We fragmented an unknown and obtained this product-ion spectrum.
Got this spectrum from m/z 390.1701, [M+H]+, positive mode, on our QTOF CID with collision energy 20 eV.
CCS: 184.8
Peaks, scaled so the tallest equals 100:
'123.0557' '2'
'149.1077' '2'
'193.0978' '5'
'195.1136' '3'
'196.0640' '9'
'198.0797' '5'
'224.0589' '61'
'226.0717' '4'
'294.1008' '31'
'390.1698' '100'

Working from [M+H]+: M = 390.1701 - 1.0073 = 389.1628 Da.
Formula: C19H24ClN5O2, +2.5 ppm, RDBE 10 (one of 95 candidates at 10 ppm).
What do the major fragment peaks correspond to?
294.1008 C14H17ClN3O2+, loss of C5H8N2
224.0589 C10H11ClN3O+, loss of C9H14N2O
198.0797 C9H13ClN3+, loss of C10H12N2O2
196.0640 C9H11ClN3+, loss of C10H14N2O2
193.0978 C10H13N2O2+, loss of C9H12ClN3
Interpreted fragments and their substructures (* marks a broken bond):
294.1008 *C1OCCC1C(=O)N1CCN(c2ccncc2Cl)CC1
224.0589 *C(=O)N1CCN(c2ccncc2Cl)CC1
198.0797 *N1CCN(c2ccncc2Cl)CC1
196.0640 *N1CCN(c2ccncc2Cl)CC1
Confirmed: CCn1cc(C2OCCC2C(=O)N2CCN(c3ccncc3Cl)CC2)cn1 (C19H24ClN5O2).
